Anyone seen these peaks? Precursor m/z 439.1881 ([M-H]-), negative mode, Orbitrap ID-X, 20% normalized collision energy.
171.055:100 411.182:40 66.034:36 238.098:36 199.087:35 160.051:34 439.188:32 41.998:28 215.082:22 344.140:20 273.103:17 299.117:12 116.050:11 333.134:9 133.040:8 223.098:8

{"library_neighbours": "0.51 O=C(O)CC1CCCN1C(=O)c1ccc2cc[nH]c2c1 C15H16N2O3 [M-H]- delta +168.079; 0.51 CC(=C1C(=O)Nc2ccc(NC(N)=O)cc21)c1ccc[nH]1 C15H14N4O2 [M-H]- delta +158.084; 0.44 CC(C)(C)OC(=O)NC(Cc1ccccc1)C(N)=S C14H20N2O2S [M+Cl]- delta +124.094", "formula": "C25H24N6O2", "fragments": "223.098 C13H11N4-; 215.082 C12H11N2O2-; 199.087 C12H11N2O-; 171.055 C10H7N2O-; 160.051 C8H6N3O-; 116.050 C8H6N-; 66.034 C4H4N-; 41.998 CNO-", "rdbe": "17", "groups": "amide, methoxy, benzene ring, indole", "smiles": "COc1ccc2[nH]cc(CCNC(=O)c3nnn(Cc4ccccc4)c3-n3cccc3)c2c1"}
